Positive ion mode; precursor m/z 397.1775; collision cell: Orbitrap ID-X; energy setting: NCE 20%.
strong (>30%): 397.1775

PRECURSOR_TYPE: [M+H]+. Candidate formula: C23H20N6O.
